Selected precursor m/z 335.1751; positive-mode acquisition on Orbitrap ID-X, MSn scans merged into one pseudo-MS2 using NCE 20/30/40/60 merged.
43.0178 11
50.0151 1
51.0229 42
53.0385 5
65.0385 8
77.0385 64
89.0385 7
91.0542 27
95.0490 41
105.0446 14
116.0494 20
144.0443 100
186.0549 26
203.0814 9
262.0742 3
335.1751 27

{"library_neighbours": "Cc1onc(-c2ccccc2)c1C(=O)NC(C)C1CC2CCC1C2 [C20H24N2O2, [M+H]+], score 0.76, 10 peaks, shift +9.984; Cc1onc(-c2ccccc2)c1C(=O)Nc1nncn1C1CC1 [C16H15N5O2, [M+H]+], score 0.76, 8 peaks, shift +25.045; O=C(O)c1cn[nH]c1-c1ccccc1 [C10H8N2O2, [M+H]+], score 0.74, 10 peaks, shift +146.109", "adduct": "[M+H]+", "formula": "C21H22N2O2", "fragments": "186.0549 C11H8NO2+, 144.0443 C9H6NO+, 91.0542 C7H7+, 77.0385 C6H5+, 51.0229 C4H3+", "groups": "amide; benzene ring", "smiles": "Cc1onc(-c2ccccc2)c1C(=O)NC(C)CCc1ccccc1"}
